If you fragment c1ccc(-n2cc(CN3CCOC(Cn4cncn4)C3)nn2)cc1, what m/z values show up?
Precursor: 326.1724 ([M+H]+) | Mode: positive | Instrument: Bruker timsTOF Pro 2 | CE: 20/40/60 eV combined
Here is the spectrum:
MZ	rel. int.	Annotation
77.039	32	C6H5+
103.055	27
104.052	7
128.050	7
130.066	100
132.081	8
169.109	14	C7H13N4O+
181.109	15	C8H13N4O+
195.125	7
229.134	18
298.167	33
326.173	31	C16H20N7O+
